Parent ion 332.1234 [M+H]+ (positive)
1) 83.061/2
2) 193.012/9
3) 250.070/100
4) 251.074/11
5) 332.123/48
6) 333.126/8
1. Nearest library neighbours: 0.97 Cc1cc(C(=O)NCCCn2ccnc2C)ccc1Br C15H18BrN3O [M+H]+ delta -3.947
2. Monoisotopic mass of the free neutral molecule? 331.1155
3. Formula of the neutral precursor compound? C17H18FN3OS
4. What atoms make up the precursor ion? C17H19FN3OS+
5. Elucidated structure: c1cn(CCCNC(=O)c2sc3cccc(F)c3c2C)c(C)n1
6. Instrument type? Bruker timsTOF Pro 2
7. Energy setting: 20 eV
8. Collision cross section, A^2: 177.4
